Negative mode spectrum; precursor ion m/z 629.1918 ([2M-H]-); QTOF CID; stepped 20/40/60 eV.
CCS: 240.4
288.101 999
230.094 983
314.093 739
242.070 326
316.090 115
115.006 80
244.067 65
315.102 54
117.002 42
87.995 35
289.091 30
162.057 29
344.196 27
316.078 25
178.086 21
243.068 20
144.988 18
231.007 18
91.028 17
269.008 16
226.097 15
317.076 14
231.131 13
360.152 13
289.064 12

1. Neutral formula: C13H18ClN3O4
2. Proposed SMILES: C(CN(CC1CCCO1)C(=O)c1c(Cl)cnn1C)C(=O)O
